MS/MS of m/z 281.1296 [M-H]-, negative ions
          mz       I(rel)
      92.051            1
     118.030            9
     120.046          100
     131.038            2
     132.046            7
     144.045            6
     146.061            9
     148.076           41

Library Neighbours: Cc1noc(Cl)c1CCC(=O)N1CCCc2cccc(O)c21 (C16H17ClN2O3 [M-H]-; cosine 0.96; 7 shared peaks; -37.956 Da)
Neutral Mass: 282.1368
Formula: C17H18N2O2
Groups: amide, phenol, benzene ring, pyridine
Smiles: c1cc(O)c2c(c1)CCCN2C(=O)C(C)c1cccnc1
Instrument: Bruker timsTOF Pro 2
Collision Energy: 60 eV
Ccs: 175.8
